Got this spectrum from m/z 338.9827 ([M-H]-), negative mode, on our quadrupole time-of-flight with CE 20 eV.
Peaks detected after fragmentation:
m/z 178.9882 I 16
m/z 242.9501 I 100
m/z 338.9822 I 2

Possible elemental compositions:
C11H8ClF3N2O3S (+1.0 ppm), C11H2F2N4O7 (+2.4 ppm), C10H11F2N2O3PS2 (-5.0 ppm), C10H10ClFN2O6S (-9.5 ppm); 119 CHNOPSFCl formulas within 10 ppm
State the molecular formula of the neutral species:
C11H8ClF3N2O3S
Peak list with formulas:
242.9501 C7H3ClF3O2S-; 178.9882 C7H3ClF3-
Identify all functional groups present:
sulfonamide, benzene ring, trifluoromethyl, aryl chloride
Identify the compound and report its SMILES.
Cc1oncc1NS(=O)(=O)c1ccc(Cl)c(C(F)(F)F)c1
